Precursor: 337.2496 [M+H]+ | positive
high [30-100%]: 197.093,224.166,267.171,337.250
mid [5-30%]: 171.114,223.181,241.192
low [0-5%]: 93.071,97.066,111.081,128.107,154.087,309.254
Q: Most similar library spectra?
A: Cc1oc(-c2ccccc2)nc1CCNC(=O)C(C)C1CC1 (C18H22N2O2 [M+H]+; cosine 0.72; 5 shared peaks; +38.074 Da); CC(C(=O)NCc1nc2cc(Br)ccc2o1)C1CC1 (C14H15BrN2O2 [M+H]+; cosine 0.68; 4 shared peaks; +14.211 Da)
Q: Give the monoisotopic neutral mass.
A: 336.2413
Q: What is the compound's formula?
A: C19H32N2O3
Q: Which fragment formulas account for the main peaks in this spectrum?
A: 267.171 C14H23N2O3+; 241.192 C13H25N2O2+; 224.166 C13H22NO2+; 197.093 C9H13N2O3+; 171.114 C8H15N2O2+
Q: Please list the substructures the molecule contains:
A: amide
Q: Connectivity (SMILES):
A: CC(C(=O)NCC1(CNC(=O)C(C)C2CC2)CCOCC1)C1CC1
Q: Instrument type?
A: Bruker timsTOF Pro 2
Q: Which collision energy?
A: 20 eV
Q: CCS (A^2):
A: 185.4
